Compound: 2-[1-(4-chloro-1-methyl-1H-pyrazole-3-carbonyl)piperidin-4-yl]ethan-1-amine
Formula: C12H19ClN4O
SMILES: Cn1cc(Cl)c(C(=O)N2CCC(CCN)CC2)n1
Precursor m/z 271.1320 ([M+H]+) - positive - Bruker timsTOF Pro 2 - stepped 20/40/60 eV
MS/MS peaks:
143.001: 100 C5H4ClN2O+
271.133: 32 C12H20ClN4O+
254.106: 11 C12H17ClN3O+
112.113: 7 C7H14N+
80.038: 3 C4H4N2+
87.996: 3
172.028: 2 C6H7ClN3O+
73.980: 2
